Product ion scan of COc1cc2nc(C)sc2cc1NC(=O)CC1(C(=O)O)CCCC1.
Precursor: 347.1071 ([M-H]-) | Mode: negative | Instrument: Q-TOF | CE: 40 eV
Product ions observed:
109.0665 (I=7)
153.0558 (I=5)
178.0205 (I=100)
193.0437 (I=6)
205.0076 (I=3)
CCS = 185.4
